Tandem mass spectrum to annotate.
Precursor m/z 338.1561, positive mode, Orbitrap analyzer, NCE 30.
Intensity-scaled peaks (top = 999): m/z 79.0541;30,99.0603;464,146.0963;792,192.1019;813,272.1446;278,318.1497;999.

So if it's [M+H]+, the molecule itself is 338.1561 - 1.0073 = 337.1488 Da.
Of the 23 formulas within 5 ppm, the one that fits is C18H21F2NO3 (-0.4 ppm, RDBE 8).
Explained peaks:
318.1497 C18H21FNO3+, loss of hydrogen fluoride (FH)
272.1446 C17H19FNO+, loss of CH3FO2
192.1019 C11H14NO2+, loss of C7H8F2O
146.0963 C10H12N+, loss of C8H10F2O3
99.0603 C6H8F+, loss of C12H14FNO3
Substructure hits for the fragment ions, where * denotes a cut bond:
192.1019 *N1CCC(C(=O)O)(c2ccccc2)C1
146.0963 *N1CCC(*)(c2ccccc2)C1
Spectrum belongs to 1-(4,4-difluorocyclohexanecarbonyl)-3-phenylpyrrolidine-3-carboxylic acid (C18H21F2NO3); structure given as O=C(O)C1(c2ccccc2)CCN(C(=O)C2CCC(F)(F)CC2)C1.
